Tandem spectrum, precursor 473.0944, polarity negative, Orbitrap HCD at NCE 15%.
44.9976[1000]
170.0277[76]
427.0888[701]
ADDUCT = [M+HCOO]-
NEUTRAL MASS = 428.0961
CANDIDATE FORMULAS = C22H21ClN2O3S (+0.1 ppm), C15H26ClF4O3PS (-0.7 ppm), C13H22F5N2O4PS (+0.9 ppm), C23H14ClFN6 (+2.2 ppm); 144 CHNOPSFCl formulas within 5 ppm
FORMULA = C22H21ClN2O3S
SMILES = C(=O)(NCc1ccccc1Cl)c1ccc(CN(c2ccccc2)S(C)(=O)=O)cc1
